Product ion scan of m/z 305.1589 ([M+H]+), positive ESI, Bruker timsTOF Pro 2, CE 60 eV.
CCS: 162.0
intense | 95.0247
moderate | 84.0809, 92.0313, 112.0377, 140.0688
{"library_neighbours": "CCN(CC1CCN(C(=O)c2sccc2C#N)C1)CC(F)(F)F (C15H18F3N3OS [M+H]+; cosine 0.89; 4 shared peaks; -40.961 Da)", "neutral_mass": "304.1511", "formula": "C13H19F3N4O", "fragments": "112.0377 C3H5F3N+; 95.0247 C4H3N2O+; 92.0313 C3H4F2N+", "smiles": "CCN(CC1CCN(C(=O)c2cc[nH]n2)C1)CC(F)(F)F"}
